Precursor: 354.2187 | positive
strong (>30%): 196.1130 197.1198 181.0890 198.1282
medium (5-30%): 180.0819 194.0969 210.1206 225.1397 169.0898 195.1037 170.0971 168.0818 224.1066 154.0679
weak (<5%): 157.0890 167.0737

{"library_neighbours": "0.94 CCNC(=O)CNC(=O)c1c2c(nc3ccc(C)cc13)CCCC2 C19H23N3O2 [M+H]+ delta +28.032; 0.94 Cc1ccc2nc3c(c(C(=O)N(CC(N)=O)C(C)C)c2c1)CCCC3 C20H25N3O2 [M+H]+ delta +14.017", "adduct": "[M+H]+", "formula": "C21H27N3O2", "fragments": "197.1198 C14H15N+, 196.1130 C14H14N+, 181.0890 C13H11N+", "smiles": "CCN(CC(=O)N(C)C)C(=O)c1c2c(nc3ccc(C)cc13)CCCC2", "instrument": "Bruker timsTOF Pro 2", "collision_energy": "60 eV", "ccs": "188.3"}
